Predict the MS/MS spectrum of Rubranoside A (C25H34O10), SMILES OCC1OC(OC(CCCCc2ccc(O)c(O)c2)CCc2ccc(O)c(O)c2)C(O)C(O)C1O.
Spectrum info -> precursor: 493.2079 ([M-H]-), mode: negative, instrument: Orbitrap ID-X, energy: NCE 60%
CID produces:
59.0135 [32] [C2H3O2-]  71.0136 [15] [C3H3O2-]  85.0292 [6] [C4H5O2-]  89.0241 [4] [C3H5O3-]  101.0242 [6] [C4H5O3-]  108.0214 [30] [C6H4O2-]  109.0292 [7] [C6H5O2-]  113.0242 [4] [C5H5O3-]  119.0500 [5] [C8H7O-]  121.0293 [4] [C7H5O2-]  122.0371 [31] [C7H6O2-]  123.0449 [3] [C7H7O2-]  135.0450 [9] [C8H7O2-]  137.0605 [22] [C8H9O2-]  191.1072 [12] [C12H15O2-]  193.0863 [17] [C11H13O3-]  285.1480 [4] [C18H21O3-]  303.1585 [7] [C18H23O4-]  313.1426 [33] [C19H21O4-]  331.1529 [100] [C19H23O5-]
